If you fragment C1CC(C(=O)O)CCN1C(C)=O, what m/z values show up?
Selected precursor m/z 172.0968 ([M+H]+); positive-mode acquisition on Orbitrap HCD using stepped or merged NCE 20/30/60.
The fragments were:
BEGIN PEAKS
mz:42.0337 ab:6
mz:43.0177 ab:21
mz:55.0540 ab:22
mz:56.0492 ab:31
mz:67.0539 ab:5
mz:84.0804 ab:44
mz:94.0648 ab:11
mz:112.0754 ab:100
mz:126.0910 ab:11
mz:130.0860 ab:94
mz:154.0860 ab:10
mz:172.0966 ab:67
END PEAKS
